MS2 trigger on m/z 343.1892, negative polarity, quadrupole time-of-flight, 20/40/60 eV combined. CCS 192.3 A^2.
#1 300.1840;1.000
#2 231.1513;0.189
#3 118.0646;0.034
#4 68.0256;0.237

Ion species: [M-H]-. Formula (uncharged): C17H24N6O2. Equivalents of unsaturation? 9. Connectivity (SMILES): CC(C)CC(NC(N)=O)C(=O)NCc1ccc(Cn2cncn2)cc1.
